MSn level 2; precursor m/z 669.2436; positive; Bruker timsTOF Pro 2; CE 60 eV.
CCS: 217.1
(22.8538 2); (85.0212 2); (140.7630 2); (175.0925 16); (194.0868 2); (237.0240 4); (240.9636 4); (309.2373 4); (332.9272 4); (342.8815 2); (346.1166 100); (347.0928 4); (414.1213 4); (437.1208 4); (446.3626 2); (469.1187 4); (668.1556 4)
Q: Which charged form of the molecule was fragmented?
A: [2M+Na]+
Q: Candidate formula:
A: C18H17N3O3
